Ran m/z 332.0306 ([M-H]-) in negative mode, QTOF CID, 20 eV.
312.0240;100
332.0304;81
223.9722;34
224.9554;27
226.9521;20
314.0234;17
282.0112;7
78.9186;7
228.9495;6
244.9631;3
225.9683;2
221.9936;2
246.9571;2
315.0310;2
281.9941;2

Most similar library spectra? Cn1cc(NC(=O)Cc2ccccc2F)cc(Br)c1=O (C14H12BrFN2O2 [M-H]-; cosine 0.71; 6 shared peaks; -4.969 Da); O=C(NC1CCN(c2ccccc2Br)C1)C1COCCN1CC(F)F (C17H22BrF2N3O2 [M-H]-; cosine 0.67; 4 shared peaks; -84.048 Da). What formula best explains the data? C13H17BrFNO3. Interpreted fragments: 312.0240 C13H15BrNO3-; 282.0112 C12H13BrNO2-; 223.9722 C9H7BrNO-. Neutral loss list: FH (hydrogen fluoride) to 312.0240. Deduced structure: CC(CO)(CO)NC(=O)CCc1ccc(Br)cc1F.
